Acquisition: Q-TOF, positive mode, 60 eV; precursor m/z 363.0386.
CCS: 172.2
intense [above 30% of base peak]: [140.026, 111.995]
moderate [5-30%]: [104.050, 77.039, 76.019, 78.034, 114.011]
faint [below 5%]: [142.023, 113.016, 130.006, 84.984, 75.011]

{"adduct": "[M+H]+", "formula": "C14H13ClF2N2O3S", "smiles": "CC(NS(=O)(=O)c1ccccc1OC(F)F)c1ccc(Cl)cn1"}
